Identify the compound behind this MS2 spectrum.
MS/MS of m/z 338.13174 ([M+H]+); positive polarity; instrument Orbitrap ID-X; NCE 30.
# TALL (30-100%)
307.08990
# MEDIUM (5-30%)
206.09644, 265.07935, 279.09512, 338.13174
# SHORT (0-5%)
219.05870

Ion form [M+H]+; neutral M computed as 338.13174 - 1.0073 = 337.1245.
Even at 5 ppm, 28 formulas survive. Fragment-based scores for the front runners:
C9H17F2N9OS -0.1 ppm, 100%
C11H20F5N3OS -0.8 ppm, 97%
C19H19N3OS -1.2 ppm, 100%
Coverage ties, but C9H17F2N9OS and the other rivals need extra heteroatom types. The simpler C19H19N3OS is right (-1.2 ppm; RDBE 12).
Fragment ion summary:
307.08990 C18H15N2OS+, loss of methylamine (CH5N)
279.09512 C17H15N2S+, loss of C2H5NO
265.07935 C16H13N2S+, loss of C3H7NO
219.05870 C11H11N2OS+, loss of C8H9N
Substructure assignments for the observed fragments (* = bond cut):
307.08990 *C(=O)CSc1ncc(-c2ccccc2)n1-c1ccccc1C
279.09512 *CSc1ncc(-c2ccccc2)n1-c1ccccc1C
265.07935 *Sc1ncc(-c2ccccc2)n1-c1ccccc1C
219.05870 *C(=O)CSc1ncc(-c2ccccc2)n1*
The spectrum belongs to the C19H19N3OS compound CNC(=O)CSc1ncc(-c2ccccc2)n1-c1ccccc1C.
